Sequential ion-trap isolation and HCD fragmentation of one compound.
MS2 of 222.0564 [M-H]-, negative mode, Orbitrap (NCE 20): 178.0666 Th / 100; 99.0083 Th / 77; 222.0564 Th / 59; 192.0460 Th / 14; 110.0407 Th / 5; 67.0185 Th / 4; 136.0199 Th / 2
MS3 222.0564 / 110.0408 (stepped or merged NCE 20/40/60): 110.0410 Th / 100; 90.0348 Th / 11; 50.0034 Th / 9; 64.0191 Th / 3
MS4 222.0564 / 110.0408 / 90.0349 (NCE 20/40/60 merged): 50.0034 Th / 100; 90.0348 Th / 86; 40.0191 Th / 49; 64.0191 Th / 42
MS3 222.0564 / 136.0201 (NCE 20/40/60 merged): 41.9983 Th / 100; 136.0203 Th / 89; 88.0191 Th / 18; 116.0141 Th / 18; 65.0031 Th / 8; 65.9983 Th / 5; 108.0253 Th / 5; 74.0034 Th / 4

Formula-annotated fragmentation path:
C11H9FNO3-, minus C5H4O3 gives C6H5FN-, minus FH gives C6H4N-
C11H9FNO3-, minus C4H6O2 gives C7H3FNO-
State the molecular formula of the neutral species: C11H10FNO3. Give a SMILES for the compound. c1(F)ccc(N2CC(C(=O)O)CC2=O)cc1.
